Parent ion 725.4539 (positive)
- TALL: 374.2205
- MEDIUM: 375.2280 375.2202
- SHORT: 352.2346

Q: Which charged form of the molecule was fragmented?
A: [2M+Na]+
Q: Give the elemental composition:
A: C22H29N3O
Q: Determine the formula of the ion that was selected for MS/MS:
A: C44H58N6NaO2+
Q: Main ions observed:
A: 374.2205 C22H29N3NaO+
Q: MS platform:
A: Bruker timsTOF Pro 2
Q: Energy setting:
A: 20 eV
Q: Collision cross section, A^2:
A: 276.1
